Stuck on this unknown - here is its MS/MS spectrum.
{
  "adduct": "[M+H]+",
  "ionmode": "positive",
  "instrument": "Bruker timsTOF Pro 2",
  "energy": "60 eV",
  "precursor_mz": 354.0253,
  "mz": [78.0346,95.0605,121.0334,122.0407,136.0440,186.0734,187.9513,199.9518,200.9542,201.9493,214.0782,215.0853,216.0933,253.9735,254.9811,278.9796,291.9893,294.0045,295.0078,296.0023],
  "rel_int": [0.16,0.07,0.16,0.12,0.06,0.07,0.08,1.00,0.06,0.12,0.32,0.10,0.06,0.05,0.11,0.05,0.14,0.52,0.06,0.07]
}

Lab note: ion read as [M+H]+, so M = 354.0253 - 1.0073 = 353.0180 Da.
Elemental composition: C14H13BrFN3O2, +1.4 ppm, RDBE 9.
Which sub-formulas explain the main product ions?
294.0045 C12H10BrFN3+, loss of C2H4O2
291.9893 C12H8BrFN3+, loss of C2H6O2
253.9735 C9H6BrFN3+, loss of C5H8O2
216.0933 C12H11FN3+, loss of C2H3BrO2
214.0782 C12H9FN3+, loss of C2H5BrO2
Fragment-to-structure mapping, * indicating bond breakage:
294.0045 *C1CCn2c(nnc2-c2ccc(F)cc2Br)C1
291.9893 *C1CCn2c(nnc2-c2ccc(F)cc2Br)C1
216.0933 *c1cc(F)ccc1-c1nnc2n1CCC(*)C2
214.0782 *c1cc(F)ccc1-c1nnc2n1CCC(*)C2
Answer: C14H13BrFN3O2, COC(=O)C1CCn2c(nnc2-c2ccc(F)cc2Br)C1
The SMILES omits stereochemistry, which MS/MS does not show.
